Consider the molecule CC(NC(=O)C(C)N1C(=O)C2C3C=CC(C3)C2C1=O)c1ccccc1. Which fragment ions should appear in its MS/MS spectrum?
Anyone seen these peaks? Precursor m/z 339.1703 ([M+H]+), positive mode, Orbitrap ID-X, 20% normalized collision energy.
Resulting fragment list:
intense (> 30 %): 105.0697 [C8H9+]; 190.0862 [C11H12NO2+]; 218.0813 [C12H12NO3+]; 235.1078 [C12H15N2O3+]. moderate (5–30 %): 169.0607 [C7H9N2O3+]; 339.1701 [C20H23N2O3+]. faint (≤ 5 %): 124.0397 [C6H6NO2+]; 273.1235 [C15H17N2O3+].
